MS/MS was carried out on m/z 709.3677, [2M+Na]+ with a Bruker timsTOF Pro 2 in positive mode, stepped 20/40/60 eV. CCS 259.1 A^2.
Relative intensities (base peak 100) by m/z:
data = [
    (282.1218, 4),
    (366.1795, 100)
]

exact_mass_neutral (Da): 343.1896
Formula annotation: C19H25N3O3
How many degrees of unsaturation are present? 9
What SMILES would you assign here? CCC(C)C(=O)N1CCCC(c2nc(-c3ccc(OC)cc3)no2)C1
